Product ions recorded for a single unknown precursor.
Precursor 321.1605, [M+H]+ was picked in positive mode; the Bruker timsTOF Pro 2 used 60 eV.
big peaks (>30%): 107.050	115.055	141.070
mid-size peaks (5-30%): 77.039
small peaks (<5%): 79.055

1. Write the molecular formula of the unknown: C20H20N2O2
2. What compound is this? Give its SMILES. CN(Cc1cccc(O)c1)C(=O)NCc1cccc2ccccc12
